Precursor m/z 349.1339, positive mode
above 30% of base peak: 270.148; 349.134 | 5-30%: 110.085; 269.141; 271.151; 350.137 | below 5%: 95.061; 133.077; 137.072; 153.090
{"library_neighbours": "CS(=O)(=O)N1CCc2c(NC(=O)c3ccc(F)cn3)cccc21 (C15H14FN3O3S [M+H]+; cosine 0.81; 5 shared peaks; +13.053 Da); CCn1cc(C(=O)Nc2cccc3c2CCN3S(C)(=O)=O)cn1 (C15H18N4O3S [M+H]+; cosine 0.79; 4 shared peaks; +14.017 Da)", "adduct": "[M+H]+", "candidate_formulas": "C14H14F2N8O (+2.2 ppm), C10H19F3N4O6 (+2.7 ppm), C16H20N4O3S (+2.9 ppm), C15H19F3N2O4 (-8.8 ppm); 87 CHNOPSFCl formulas within 10 ppm", "formula": "C16H20N4O3S", "smiles": "N1(S(C)(=O)=O)CCc2c(NC(=O)CCc3cnn(C)c3)cccc21", "name": "N-(1-methanesulfonyl-2,3-dihydro-1H-indol-4-yl)-3-(1-methyl-1H-pyrazol-4-yl)propanamide", "instrument": "Bruker timsTOF Pro 2", "collision_energy": "20 eV", "ccs": "167.9"}
